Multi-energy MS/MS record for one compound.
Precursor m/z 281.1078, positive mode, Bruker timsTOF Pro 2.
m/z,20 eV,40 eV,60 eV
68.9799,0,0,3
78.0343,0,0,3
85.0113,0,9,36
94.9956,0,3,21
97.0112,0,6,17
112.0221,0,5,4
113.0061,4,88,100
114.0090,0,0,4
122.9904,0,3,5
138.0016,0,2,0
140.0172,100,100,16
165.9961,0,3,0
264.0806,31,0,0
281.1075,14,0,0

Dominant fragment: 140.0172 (C6H6NOS+) at low energy, 113.0061 (C5H5OS+) at high energy.
- Which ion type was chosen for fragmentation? [M+H]+
- Which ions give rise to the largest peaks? 264.0806 C12H14N3O2S+; 140.0172 C6H6NOS+; 113.0061 C5H5OS+; 97.0112 C5H5S+; 94.9956 C5H3S+; 85.0113 C4H5S+
- Identify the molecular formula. C12H16N4O2S
- In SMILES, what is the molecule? CC(C)(C)c1nnc(NCc2cc(C(N)=O)cs2)o1
